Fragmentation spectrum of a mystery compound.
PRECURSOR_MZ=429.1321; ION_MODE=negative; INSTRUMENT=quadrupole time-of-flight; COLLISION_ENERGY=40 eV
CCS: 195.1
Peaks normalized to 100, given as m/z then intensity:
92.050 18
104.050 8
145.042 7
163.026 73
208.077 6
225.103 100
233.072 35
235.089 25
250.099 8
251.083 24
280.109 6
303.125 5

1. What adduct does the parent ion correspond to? [M-H]-
2. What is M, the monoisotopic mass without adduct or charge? 430.1390
3. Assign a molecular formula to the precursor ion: C22H17N6O4-
4. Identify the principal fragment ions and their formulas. 233.072 C15H9N2O-; 225.103 C14H13N2O-; 163.026 C6H3N4O2-
5. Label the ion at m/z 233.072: C15H9N2O-
6. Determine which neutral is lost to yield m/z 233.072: C7H8N4O3
7. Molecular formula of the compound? C22H18N6O4
8. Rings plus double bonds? 17
9. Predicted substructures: amide, benzene ring, pyrimidine
10. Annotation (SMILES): c1(-c2noc(=O)n2CC(=O)Nc2ccccc2C(=O)NCc2ccccc2)ncccn1
